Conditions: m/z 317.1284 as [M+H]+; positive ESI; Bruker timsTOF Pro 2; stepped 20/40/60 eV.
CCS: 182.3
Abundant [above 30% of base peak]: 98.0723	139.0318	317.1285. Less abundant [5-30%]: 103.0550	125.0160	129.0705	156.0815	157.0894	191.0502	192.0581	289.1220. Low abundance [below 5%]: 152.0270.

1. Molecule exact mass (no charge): 316.1203
2. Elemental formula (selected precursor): C15H18ClN6+
3. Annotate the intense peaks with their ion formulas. 139.0318 C8H8Cl+, 125.0160 C7H6Cl+, 103.0550 C8H7+, 98.0723 C4H8N3+
4. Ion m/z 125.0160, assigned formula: C7H6Cl+
5. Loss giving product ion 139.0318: C7H10N6
6. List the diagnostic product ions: 125.0160 = chlorobenzyl
7. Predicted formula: C15H17ClN6
8. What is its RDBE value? 10
9. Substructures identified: benzene ring, aryl chloride
10. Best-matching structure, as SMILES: Cc1nc(C)n(Cc2cn(Cc3ccc(Cl)c(C)c3)nn2)n1
